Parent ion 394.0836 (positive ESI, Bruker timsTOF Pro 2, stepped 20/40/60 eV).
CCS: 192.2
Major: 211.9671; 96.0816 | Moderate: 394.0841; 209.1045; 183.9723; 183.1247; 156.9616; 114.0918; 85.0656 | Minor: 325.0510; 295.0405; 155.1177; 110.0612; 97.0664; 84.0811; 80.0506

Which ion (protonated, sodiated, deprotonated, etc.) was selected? [M+H]+. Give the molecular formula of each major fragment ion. 211.9671 C9H4Cl2NO+, 183.1247 C8H15N4O+, 96.0816 C6H10N+. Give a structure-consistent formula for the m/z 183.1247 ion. C8H15N4O+. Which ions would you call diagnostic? 84.0811 = tetrahydropyridinium (piperidine type). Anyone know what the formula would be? C17H17Cl2N5O2. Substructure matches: amide, alcohol, benzene ring, indole, piperidine, aryl chloride. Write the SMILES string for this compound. c1(Cl)c(Cl)ccc2[nH]c(C(=O)N3CCCC(O)(Cn4ccnn4)C3)cc12.
